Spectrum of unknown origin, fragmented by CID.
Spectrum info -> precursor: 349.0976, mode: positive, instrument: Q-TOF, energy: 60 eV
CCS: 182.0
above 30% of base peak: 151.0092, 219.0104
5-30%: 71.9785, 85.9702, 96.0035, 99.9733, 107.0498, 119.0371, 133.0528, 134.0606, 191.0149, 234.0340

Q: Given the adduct [M+H]+, what is the neutral mass? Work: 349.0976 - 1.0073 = 348.0903 Da.
109 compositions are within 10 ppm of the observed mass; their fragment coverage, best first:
C15H16N4O4S +3.2 ppm, 100%
C13H10F2N8O2 +2.4 ppm, 84%
C15H13F5N2O2 +1.7 ppm, 80%
C13H21N2O5PS -1.6 ppm, 65%
C15H16N4O4S explains the most fragment signal, so it is taken as the formula (+3.2 ppm, 10 rings plus double bonds).
How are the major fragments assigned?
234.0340 C10H8N3O2S+, loss of C5H9NO2
151.0092 C5H3N4S+, loss of C10H14O4
107.0498 C7H7O+, loss of C8H10N4O3S
Candidate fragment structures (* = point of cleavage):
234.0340 *C(=O)Nc1nnc(-c2ccccc2OC)s1
107.0498 *c1ccccc1OC
So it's COc1ccccc1-c1nnc(NC(=O)N2CCC(C(=O)O)C2)s1, which fits C15H16N4O4S.
